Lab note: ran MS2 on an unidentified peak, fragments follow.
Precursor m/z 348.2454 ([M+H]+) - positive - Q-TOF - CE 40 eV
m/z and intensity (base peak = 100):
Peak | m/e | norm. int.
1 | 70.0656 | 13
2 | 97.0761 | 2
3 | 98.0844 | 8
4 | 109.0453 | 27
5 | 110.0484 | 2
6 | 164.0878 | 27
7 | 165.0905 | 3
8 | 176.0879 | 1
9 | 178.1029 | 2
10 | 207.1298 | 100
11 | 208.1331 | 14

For [M+H]+ the neutral molecule weighs 348.2454 - 1.0073 = 347.2381.
Formula: C20H30FN3O, +2.4 ppm, RDBE 7 (one of 14 candidates at 10 ppm).
Fragment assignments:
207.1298 C12H16FN2+, loss of C8H15NO
164.0878 C10H11FN+, loss of C10H20N2O
109.0453 C7H6F+, loss of C13H25N3O; fluorobenzyl
98.0844 C5H10N2+, loss of C15H21FNO
70.0656 C4H8N+, loss of C16H23FN2O
Confirmed: c1ccc(F)c(CN2CCN(CCC(=O)NC3CCCCC3)CC2)c1 (C20H30FN3O).
